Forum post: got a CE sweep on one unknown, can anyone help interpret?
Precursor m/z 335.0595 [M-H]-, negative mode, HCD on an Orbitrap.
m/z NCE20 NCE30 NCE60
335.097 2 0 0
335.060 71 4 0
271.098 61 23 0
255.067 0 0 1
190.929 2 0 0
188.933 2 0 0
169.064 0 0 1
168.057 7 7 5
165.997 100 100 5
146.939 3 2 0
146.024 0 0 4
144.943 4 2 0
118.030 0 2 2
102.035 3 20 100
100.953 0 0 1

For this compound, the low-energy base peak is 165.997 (C7H4NO2S-) and the high-energy base peak is 102.035 (C7H4N-).
FRAGMENTS: 165.997 C7H4NO2S-; 102.035 C7H4N-
FORMULA: C17H12N4O2S
SMILES: Cc1ccc(NS(=O)(=O)c2cccc(C#N)c2)c2[nH]cc(C#N)c12
